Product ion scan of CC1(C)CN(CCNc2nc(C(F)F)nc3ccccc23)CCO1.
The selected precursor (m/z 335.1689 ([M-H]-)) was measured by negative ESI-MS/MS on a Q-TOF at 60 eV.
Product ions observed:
high (30-100%): 142.0418 194.0541 193.0582 117.0460 | mid (5-30%): 140.0381 192.0366 220.0695 174.0469 | low (0-5%): 117.0511 187.0543
Ion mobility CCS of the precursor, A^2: 181.7
